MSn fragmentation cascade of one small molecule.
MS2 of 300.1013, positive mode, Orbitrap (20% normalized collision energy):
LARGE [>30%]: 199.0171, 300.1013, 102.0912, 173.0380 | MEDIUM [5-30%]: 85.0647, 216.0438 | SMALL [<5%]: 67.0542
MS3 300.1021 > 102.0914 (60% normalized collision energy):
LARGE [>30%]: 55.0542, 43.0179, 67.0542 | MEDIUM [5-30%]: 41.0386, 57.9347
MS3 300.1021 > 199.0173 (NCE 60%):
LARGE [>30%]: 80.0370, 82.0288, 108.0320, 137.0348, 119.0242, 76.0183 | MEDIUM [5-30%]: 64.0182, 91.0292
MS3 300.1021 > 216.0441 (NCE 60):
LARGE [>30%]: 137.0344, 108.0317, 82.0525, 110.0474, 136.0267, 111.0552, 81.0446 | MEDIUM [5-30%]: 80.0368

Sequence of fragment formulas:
C12H18N3O4S+ -(C7H6N2O3S)-> C5H12NO+
C12H18N3O4S+ -(C5H11NO)-> C7H7N2O3S+
C12H18N3O4S+ -(C5H8O)-> C7H10N3O3S+
Adduct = [M+H]+
Formula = C12H17N3O4S
Smiles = CS(=O)(=O)c1ccc(NC(=O)NC2CCOCC2)cn1
Name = 3-(6-methanesulfonylpyridin-3-yl)-1-(oxan-4-yl)urea
